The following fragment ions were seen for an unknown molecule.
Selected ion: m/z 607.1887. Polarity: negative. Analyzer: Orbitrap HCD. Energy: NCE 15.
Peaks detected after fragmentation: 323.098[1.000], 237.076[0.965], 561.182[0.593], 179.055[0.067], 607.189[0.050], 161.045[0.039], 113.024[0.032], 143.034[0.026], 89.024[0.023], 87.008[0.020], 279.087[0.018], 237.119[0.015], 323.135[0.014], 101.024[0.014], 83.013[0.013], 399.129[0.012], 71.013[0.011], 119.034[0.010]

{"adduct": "[M+HCOO]-", "formula": "C24H34O15", "smiles": "COc1cc(C=CC(=O)OC2C(O)C(CO)OC2(CO)OC2OC(CO)C(O)C(O)C2O)cc(OC)c1OC", "name": "Glomeratose A"}
